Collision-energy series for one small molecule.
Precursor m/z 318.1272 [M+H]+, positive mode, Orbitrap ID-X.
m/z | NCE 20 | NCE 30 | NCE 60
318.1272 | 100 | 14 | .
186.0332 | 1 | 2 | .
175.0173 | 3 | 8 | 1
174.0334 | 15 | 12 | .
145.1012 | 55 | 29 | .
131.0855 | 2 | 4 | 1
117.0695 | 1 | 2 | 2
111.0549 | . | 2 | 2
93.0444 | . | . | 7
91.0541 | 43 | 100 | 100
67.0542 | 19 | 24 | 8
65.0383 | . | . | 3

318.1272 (C16H20N3O2S+) is most intense at low collision energy but is overtaken by 91.0541 (C7H7+) at high collision energy.
For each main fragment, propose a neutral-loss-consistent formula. 174.0334 C5H8N3O2S+, 145.1012 C11H13+, 91.0541 C7H7+, 67.0542 C5H7+. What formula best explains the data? C16H19N3O2S. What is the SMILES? NS(=O)(=O)c1cccnc1NCC1(c2ccccc2)CCC1. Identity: 2-{[(1-phenylcyclobutyl)methyl]amino}pyridine-3-sulfonamide.
